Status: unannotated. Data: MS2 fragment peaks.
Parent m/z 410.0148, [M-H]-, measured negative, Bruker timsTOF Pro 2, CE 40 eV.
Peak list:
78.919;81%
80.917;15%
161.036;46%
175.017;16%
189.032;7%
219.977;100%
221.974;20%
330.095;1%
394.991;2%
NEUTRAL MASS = 411.0219
PRECURSOR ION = C19H13BrN3O3-
FRAGMENTS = 219.977 C10H7BrN-; 189.032 C9H5N2O3-; 175.017 C8H3N2O3-; 161.036 C8H5N2O2-; 78.919 Br-
DIAGNOSTIC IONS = 78.919 = bromide
FORMULA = C19H14BrN3O3
RDBE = 14
GROUPS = amide, benzene ring, pyridine, aryl bromide
SMILES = Cc1cc(C(=O)Nc2ccc3c(c2)oc(=O)n3C)c2cc(Br)ccc2n1
NAME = 6-bromo-2-methyl-N-(3-methyl-2-oxo-2,3-dihydro-1,3-benzoxazol-6-yl)quinoline-4-carboxamide
